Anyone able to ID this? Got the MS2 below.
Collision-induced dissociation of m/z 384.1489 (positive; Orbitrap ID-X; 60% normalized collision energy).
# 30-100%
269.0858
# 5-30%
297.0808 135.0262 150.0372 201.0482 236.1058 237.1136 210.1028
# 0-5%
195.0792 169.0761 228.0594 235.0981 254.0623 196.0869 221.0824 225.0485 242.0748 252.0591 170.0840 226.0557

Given [M+H]+, one obtains M = 384.1489 - 1.0073 = 383.1416 Da.
At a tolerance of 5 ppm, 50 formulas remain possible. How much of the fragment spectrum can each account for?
C19H21N5O2S +0.1 ppm, 100%
C10H23FN9O2PS -0.2 ppm, 100%
C14H24F2N3O5P -1.4 ppm, 76%
C11H25N7O4S2 +1.8 ppm, 79%
C12H24ClFN7O2P +3.8 ppm, 79%
Fragment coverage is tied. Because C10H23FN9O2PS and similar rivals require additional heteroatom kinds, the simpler C19H21N5O2S is chosen (+0.1 ppm; RDBE 12).
Consistent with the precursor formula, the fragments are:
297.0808 C15H13N4OS+, loss of morpholine (C4H9NO)
269.0858 C14H13N4S+, loss of C5H9NO2
221.0824 C13H9N4+, loss of C6H13NO2S
Portions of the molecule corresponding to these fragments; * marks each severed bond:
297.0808 *C(=O)CSc1nnc(C)c2cnn(-c3ccc(C)cc3)c12
269.0858 *CSc1nnc(C)c2cnn(-c3ccc(C)cc3)c12
221.0824 *c1nnc(C)c2cnn(-c3ccc(C)cc3)c12
Verdict: Cc1ccc(-n2ncc3c(C)nnc(SCC(=O)N4CCOCC4)c32)cc1 (formula C19H21N5O2S).
